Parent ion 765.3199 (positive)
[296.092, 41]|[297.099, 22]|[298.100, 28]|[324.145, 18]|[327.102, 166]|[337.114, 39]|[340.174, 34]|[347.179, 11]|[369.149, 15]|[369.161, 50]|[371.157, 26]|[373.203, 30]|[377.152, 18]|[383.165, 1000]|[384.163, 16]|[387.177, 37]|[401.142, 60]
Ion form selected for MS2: [2M+H]+. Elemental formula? C18H26N2O5S. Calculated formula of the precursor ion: C36H53N4O10S2+. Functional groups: ester, aniline nitrogen, sulfonamide, benzene ring, morpholine. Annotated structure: CC(C)(C)OC(=O)CN1CCc2cc(S(=O)(=O)N3CCOCC3)ccc21. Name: tert-butyl 2-[5-(morpholine-4-sulfonyl)-2,3-dihydro-1H-indol-1-yl]acetate. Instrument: Bruker timsTOF Pro 2. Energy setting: 20 eV. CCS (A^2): 268.6.
